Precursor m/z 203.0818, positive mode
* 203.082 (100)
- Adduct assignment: [M+H]+
- Determine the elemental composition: C11H10N2O2
- Chemical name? 1-methyl-4-phenyl-1H-Imidazole-2-carboxylic acid
- Putative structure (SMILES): c1(C(=O)O)nc(-c2ccccc2)cn1C
- Instrument: Orbitrap ID-X
- Energy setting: 20% (normalized)
